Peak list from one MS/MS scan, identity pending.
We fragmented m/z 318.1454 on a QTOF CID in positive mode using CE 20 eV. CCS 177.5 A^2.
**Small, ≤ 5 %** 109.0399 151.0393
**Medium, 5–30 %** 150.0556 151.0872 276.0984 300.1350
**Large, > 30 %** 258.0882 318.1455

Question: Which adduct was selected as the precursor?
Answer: [M+H]+
Question: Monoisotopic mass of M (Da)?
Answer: 317.1376
Question: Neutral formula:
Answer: C16H19N3O4
Question: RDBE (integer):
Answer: 9
Question: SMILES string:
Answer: COc1cc(NC(=O)c2cn(C(C)C)nc2C)ccc1C(=O)O
